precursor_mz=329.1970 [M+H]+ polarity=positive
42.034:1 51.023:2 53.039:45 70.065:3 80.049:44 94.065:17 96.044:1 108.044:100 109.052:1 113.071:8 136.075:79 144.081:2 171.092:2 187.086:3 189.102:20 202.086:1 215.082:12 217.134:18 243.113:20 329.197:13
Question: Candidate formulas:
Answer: C18H24N4O2 (-0.6 ppm), C10H28N6O4S (+1.4 ppm), C11H24N10S (-2.7 ppm), C12H30Cl2N6 (-3.6 ppm); 16 CHNOPSFCl formulas within 5 ppm
Question: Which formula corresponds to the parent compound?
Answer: C18H24N4O2
Question: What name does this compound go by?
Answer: 1-[(6-ETHOXYPYRIDIN-3-YL)METHYL]-4-(1-METHYL-1H-PYRROLE-2-CARBONYL)PIPERAZINE
Question: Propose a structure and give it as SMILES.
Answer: CCOc1ccc(CN2CCN(C(=O)c3cccn3C)CC2)cn1
Question: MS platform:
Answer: Orbitrap ID-X, MSn scans merged into one pseudo-MS2
Question: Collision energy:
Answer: stepped or merged NCE 15/20/40/60
